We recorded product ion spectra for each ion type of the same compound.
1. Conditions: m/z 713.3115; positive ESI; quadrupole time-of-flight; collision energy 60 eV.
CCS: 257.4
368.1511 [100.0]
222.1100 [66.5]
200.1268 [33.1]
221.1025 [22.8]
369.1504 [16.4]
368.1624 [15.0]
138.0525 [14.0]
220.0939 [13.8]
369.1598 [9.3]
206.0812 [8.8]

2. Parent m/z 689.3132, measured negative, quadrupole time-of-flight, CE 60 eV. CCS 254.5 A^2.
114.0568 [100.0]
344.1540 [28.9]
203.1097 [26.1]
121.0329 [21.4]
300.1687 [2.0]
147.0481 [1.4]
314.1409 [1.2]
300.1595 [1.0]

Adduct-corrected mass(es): 345.1611 from 713.3115 as [2M+Na]+, 345.1602 from 689.3132 as [2M-H]-.
Formula	C16H27NO5S
Fragments	from the [2M-H]- precursor, 344.1540 C16H26NO5S-; 203.1097 C10H19O2S-; 121.0329 C4H9O2S-; 114.0568 C5H8NO2-
Smiles	CC(C)C(C(=O)N1CCC(C(=O)O)C1)S(=O)(=O)C1CCCCC1
